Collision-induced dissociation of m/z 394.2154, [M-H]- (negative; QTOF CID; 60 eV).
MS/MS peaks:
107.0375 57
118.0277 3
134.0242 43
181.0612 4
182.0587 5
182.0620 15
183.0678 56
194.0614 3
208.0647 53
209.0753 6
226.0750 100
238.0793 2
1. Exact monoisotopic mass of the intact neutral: 395.2209
2. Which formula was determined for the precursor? C23H28N3O3-
3. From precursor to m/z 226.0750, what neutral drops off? C10H18NO
4. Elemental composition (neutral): C23H29N3O3
5. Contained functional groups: amide, methoxy, aniline nitrogen, benzene ring
6. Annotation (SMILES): COc1ccc(Nc2ccccc2C(=O)NCCC(=O)N2CCCCCC2)cc1
